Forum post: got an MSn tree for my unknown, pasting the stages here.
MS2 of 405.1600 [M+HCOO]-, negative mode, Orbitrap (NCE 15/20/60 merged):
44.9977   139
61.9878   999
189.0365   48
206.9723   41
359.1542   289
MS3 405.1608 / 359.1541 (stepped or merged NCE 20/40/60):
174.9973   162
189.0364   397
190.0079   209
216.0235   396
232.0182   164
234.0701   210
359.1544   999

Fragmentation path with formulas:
C19H25N4O4S-, minus CH2O2 gives C18H23N4O2S-
FORMULA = C18H24N4O2S
SMILES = c12ccc(NC(=O)C3CCCC(N)C3)cc1sc(N1CCOCC1)n2
